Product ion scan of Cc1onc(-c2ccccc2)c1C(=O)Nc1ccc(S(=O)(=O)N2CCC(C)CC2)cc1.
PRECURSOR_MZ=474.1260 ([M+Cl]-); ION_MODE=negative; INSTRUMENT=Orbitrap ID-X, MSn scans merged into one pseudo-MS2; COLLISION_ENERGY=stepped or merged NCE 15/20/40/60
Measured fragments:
#mz	Height %	Ion
438.1491	100	C23H24N3O4S-
279.0801	6
276.0898	36
253.1012	81	C12H17N2O2S-
184.0402	8	C11H6NO2-
158.0608	51
157.0532	3
155.0043	57
145.0533	3
116.0504	23	C8H6N-
115.0427	10	C8H5N-
107.0375	47
91.0427	22	C6H5N-
82.0296	42	C4H4NO-
55.0188	5
41.9984	3	CNO-
